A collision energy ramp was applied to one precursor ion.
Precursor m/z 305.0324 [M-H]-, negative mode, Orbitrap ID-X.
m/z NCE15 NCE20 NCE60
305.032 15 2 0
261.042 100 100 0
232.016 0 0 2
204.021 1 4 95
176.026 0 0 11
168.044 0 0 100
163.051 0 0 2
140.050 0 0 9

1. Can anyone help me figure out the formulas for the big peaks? 261.042 C13H10ClN2O2-
2. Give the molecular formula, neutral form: C14H11ClN2O4
3. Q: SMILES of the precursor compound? O=C(O)CNC(=O)c1ncc(-c2cccc(Cl)c2)cc1O
4. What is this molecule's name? Vadadustat
